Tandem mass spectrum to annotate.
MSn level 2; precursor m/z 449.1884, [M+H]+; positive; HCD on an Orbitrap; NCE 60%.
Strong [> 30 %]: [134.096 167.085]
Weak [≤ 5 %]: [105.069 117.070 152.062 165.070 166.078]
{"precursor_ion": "C26H29N2O3S+", "formula": "C26H28N2O3S", "smiles": "c1cccc(C(CC(=O)NCCS(=O)(=O)N2CCc3ccccc3C2)c2ccccc2)c1"}
